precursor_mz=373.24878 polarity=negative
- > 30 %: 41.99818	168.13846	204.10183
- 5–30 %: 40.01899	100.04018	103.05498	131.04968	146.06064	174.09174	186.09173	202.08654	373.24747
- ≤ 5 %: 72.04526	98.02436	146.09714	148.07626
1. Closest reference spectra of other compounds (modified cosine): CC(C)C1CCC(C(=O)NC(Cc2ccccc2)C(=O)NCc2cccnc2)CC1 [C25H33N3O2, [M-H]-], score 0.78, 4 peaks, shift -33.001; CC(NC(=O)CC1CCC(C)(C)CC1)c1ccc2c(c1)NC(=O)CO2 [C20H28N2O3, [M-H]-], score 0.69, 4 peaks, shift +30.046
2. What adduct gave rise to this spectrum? [M-H]-
3. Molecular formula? C22H34N2O3
4. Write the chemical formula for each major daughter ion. 204.10183 C12H14NO2-; 202.08654 C12H12NO2-; 186.09173 C12H12NO-; 174.09174 C11H12NO-; 168.13846 C10H18NO-; 146.06064 C9H8NO-; 131.04968 C9H7O-; 41.99818 CNO-
5. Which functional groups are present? amide; alcohol; benzene ring
6. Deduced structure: CC(CO)NC(=O)C(Cc1ccccc1)NC(=O)C1CCC(C(C)C)CC1
7. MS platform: Orbitrap ID-X, MSn scans merged into one pseudo-MS2
8. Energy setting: NCE 20/30/40/60 merged
